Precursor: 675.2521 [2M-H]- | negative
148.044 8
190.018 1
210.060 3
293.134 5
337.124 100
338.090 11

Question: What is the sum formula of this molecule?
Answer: C16H22N2O4S
Question: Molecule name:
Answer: 1-[(3-methyl-2-phenylazetidin-1-yl)sulfonyl]piperidine-4-carboxylic acid
Question: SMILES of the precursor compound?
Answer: CC1CN(S(=O)(=O)N2CCC(C(=O)O)CC2)C1c1ccccc1
Question: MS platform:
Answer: Bruker timsTOF Pro 2
Question: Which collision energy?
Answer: stepped 20/40/60 eV
Question: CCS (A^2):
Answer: 248.7
